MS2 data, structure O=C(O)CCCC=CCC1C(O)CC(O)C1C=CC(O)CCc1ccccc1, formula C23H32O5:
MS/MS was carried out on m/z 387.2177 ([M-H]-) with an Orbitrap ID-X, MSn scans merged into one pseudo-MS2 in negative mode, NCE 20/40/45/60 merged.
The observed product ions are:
mass;I (%);label
55.0188;15;C3H3O-
59.0132;36;C2H3O2-
71.0132;18;C3H3O2-
89.0238;20;
101.0238;14;
165.1283;18;C11H17O-
171.1026;23;C9H15O3-
193.1230;82;C12H17O2-
343.1908;10;C21H27O4-
387.2171;100;C23H31O5-
